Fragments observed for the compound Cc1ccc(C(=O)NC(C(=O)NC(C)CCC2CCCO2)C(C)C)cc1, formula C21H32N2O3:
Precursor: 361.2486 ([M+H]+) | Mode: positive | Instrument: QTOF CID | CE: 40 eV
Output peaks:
MAJOR:
119.0497
MODERATE:
144.1390 127.1124 71.0493 109.1016 91.0545 190.1235
MINOR:
67.0543
Collision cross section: 192.7
